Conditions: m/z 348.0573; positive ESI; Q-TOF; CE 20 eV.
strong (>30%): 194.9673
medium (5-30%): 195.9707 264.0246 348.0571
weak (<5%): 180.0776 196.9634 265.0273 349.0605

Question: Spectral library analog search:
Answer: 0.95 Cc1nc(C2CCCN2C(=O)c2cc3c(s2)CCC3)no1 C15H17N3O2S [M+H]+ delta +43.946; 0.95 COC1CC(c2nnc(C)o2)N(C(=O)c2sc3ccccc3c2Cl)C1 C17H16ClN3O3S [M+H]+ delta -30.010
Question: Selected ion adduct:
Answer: [M+H]+
Question: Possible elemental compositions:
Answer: C16H14ClN3O2S (+1.4 ppm), C14H5N9O3 (-4.4 ppm), C12H10N7O4P (-9.1 ppm); 107 CHNOPSFCl formulas within 10 ppm
Question: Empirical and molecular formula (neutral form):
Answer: C16H14ClN3O2S
Question: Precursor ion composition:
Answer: C16H15ClN3O2S+
Question: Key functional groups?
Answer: amide, benzene ring, pyrrolidine, thiophene, aryl chloride
Question: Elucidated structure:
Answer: c1(Cl)c(C(=O)N2CCCC2c2nc(C)no2)sc2ccccc12
Question: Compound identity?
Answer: 5-[1-(3-chloro-1-benzothiophene-2-carbonyl)pyrrolidin-2-yl]-3-methyl-1,2,4-oxadiazole
